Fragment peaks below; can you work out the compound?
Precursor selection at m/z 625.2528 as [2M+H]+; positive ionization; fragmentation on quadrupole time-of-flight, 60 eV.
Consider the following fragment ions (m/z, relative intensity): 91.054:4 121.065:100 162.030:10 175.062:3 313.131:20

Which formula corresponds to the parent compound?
C16H16N4O3
Inferred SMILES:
COc1cccc(CN(C)C(=O)c2cnc3[nH]c(=O)[nH]c3c2)c1
